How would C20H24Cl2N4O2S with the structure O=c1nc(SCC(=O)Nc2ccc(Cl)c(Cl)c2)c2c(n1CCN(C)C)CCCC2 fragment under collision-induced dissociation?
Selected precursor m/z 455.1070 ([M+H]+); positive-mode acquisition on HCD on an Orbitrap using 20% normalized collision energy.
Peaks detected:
455.107	87	C20H25Cl2N4O2S+
410.050	94	C18H18Cl2N3O2S+
294.127	491	C14H20N3O2S+
249.069	25	C12H13N2O2S+
72.080	999	C4H10N+
